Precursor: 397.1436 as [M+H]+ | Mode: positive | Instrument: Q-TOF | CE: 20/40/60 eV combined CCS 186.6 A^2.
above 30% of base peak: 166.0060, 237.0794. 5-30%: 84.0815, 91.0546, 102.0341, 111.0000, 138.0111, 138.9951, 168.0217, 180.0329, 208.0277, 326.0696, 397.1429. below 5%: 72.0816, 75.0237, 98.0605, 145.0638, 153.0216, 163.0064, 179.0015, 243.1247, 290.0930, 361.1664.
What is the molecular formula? C21H21ClN4O2
Inferred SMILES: O=C(c1ccc(Cl)cc1NCc1noc(Cc2ccccc2)n1)N1CCCC1
Exam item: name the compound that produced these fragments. N-[(5-benzyl-1,2,4-oxadiazol-3-yl)methyl]-5-chloro-2-(pyrrolidine-1-carbonyl)aniline
